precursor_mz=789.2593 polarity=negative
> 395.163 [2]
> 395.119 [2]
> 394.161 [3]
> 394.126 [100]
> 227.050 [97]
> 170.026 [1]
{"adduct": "[2M-H]-", "formula": "C18H25N3O3S2", "groups": "amide; sulfonamide; benzene ring; thiazole", "name": "N,2-dimethyl-N-{1-[4-methyl-2-(propan-2-yl)-1,3-thiazol-5-yl]ethyl}-5-sulfamoylbenzamide", "smiles": "Cc1ccc(S(N)(=O)=O)cc1C(=O)N(C)C(C)c1sc(C(C)C)nc1C", "instrument": "Bruker timsTOF Pro 2", "collision_energy": "40 eV", "ccs": "279.6"}
